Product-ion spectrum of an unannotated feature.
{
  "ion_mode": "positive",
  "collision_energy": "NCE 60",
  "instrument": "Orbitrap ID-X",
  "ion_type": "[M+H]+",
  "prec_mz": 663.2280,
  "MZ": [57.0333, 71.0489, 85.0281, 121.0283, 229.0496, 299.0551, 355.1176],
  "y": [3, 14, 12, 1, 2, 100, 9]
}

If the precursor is [M+H]+, then M = 663.2280 - 1.0073 = 662.2207 Da.
For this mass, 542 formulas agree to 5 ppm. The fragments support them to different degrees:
C30H40F2O12S -0.2 ppm, 100%
C30H34N10O4S2 +0.2 ppm, 100%
C32H38O15 -0.5 ppm, 100%
Parsimony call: C32H38O15 (-0.5 ppm, RDBE 14) beats C30H40F2O12S, which covers the fragments equally but needs more heteroatom kinds.
Consistent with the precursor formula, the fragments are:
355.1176 C20H19O6+, loss of C12H20O9
85.0281 C4H5O2+, loss of C28H34O13
71.0489 C4H7O+, loss of C28H32O14
57.0333 C3H5O+, loss of C29H34O14
It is Epimedoside A, C32H38O15; SMILES string CC(C)=CCc1c(OC2OC(CO)C(O)C(O)C2O)cc(O)c2c(=O)c(OC3OC(C)C(O)C(O)C3O)c(-c3ccc(O)cc3)oc12.
Usual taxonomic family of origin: Berberidaceae
